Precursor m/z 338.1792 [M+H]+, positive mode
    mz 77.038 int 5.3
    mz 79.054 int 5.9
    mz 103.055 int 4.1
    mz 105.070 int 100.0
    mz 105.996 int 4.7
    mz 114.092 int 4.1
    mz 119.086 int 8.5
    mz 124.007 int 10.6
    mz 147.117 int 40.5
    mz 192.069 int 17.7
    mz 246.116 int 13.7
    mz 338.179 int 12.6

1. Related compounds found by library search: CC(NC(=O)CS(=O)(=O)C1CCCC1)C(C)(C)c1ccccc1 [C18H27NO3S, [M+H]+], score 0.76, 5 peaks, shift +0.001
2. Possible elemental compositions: C18H25ClFN3 (-0.5 ppm), C18H27NO3S (+2.3 ppm), C16H29F2NS2 (+2.9 ppm), C13H28ClN5OS (+4.8 ppm), C19H20FN5 (+4.9 ppm); 29 CHNOPSFCl formulas within 10 ppm
3. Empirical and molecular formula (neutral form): C18H27NO3S
4. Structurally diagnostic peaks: 77.038 = phenyl
5. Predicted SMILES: Cc1ccc(C(C)(C)CNC(=O)CS(=O)(=O)C2CCCC2)cc1
6. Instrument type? Bruker timsTOF Pro 2
7. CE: 20/40/60 eV combined
8. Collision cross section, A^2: 182.3
